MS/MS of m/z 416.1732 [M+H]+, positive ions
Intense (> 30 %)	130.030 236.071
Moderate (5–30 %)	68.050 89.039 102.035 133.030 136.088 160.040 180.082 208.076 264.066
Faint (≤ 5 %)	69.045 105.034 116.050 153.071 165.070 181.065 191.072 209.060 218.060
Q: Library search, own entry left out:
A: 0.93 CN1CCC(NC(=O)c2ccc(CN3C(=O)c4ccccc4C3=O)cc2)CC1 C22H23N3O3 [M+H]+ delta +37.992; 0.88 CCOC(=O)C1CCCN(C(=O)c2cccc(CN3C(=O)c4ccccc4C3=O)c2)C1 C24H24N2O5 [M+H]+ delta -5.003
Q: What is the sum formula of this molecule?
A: C23H21N5O3
Q: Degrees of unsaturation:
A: 16
Q: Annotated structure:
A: Cc1nc2n(n1)CCCC2NC(=O)c1ccc(CN2C(=O)c3ccccc3C2=O)cc1
Q: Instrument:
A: Bruker timsTOF Pro 2
Q: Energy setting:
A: 60 eV
Q: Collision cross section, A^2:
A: 211.3
